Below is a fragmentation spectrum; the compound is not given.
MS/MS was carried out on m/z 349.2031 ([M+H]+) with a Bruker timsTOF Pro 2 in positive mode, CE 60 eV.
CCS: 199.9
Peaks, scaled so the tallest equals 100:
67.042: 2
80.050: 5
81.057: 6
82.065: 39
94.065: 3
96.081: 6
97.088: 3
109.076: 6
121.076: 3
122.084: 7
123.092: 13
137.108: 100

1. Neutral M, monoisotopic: 348.1950
2. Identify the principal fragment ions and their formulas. 137.108 C8H13N2+, 123.092 C7H11N2+, 82.065 C5H8N+
3. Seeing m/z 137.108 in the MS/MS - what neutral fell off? C13H12N2O
4. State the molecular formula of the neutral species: C21H24N4O
5. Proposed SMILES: Cc1nn(C)c(C)c1C(C)C(=O)N1CC=C(c2ccc(C#N)cc2)CC1
